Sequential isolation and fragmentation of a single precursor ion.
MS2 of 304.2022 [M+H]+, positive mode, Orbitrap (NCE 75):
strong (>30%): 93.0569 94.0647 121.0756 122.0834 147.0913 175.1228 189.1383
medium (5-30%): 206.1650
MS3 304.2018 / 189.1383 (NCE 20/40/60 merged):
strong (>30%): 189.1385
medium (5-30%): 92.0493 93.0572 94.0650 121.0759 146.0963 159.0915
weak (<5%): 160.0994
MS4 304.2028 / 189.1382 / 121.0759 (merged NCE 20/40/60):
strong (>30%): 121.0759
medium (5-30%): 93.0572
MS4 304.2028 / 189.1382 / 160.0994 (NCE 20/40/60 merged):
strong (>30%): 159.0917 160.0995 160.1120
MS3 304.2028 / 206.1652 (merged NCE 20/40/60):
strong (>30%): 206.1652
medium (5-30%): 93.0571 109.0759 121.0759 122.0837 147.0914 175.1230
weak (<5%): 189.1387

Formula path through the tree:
C17H26N3O2+, minus C5H9NO2 gives C12H17N2+, minus C5H8 gives C7H9N2+
C17H26N3O2+, minus C5H9NO2 gives C12H17N2+, minus C2H5 gives C10H12N2+
C17H26N3O2+, minus C5H6O2 gives C12H20N3+
Formula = C17H25N3O2
Smiles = C1CC(CNC(=O)C2CCOC2)CCN1c1ccnc(C)c1
